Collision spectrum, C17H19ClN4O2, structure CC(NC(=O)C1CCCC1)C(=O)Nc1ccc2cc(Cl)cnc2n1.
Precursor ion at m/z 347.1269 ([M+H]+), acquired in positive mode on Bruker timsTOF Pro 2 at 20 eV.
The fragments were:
INTENSE: [180.0330 [C8H7ClN3+]]
MODERATE: [140.1075 [C8H14NO+] / 168.1023 [C9H14NO2+]]
FAINT: [347.1279 [C17H20ClN4O2+]]
